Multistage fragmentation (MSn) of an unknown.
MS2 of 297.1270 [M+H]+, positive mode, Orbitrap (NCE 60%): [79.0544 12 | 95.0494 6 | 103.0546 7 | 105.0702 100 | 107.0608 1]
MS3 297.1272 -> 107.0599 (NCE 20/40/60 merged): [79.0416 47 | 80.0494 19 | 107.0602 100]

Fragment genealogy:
C14H21N2O3S+ -(C8H14O3S)-> C6H7N2+
{"formula": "C14H20N2O3S", "smiles": "Cc1ccccc1CN(C)C(=O)CN1CCCS1(=O)=O"}
